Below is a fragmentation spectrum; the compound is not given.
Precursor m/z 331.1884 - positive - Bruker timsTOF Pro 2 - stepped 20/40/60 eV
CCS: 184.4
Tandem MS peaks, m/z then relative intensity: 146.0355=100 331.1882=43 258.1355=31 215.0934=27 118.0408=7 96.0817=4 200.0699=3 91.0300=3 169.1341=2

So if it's [M+H]+, the molecule itself is 331.1884 - 1.0073 = 330.1811 Da.
Of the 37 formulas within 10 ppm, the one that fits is C16H22N6O2 (+2.1 ppm, RDBE 9).
What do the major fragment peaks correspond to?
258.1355 C13H16N5O+, loss of C3H7NO
215.0934 C11H11N4O+, loss of C5H12N2O
146.0355 C7H4N3O+, loss of C9H19N3O
118.0408 C6H4N3+, loss of C10H19N3O2
96.0817 C6H10N+, loss of C10H13N5O2
The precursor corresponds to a C16H22N6O2 species with structure CN(C)C(=O)CN1CCC(NC(=O)c2cnn3ccncc23)CC1.
